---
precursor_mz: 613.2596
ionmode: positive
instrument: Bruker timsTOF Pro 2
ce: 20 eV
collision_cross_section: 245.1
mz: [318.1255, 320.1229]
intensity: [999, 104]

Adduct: [2M+Na]+
Formula: C14H21N3O2S
Rdbe: 6
